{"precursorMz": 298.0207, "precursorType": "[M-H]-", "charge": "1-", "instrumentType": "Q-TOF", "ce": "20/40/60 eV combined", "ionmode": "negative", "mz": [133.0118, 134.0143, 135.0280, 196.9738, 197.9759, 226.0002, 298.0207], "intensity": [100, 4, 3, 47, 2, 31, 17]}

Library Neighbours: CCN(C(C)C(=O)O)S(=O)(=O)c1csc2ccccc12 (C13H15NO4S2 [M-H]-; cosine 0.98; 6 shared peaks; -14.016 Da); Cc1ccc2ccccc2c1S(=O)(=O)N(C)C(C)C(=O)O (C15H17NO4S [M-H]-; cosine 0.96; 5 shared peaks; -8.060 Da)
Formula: C12H13NO4S2
Fragments: 226.0002 C9H8NO2S2-, 196.9738 C8H5O2S2-, 135.0280 C8H7S-, 133.0118 C8H5S-
Groups: carboxylic acid; sulfonamide; benzene ring; thiophene
Smiles: CC(C(=O)O)N(C)S(=O)(=O)c1csc2ccccc12
Name: 2-(N-methyl-1-benzothiophene-3-sulfonamido)propanoic acid
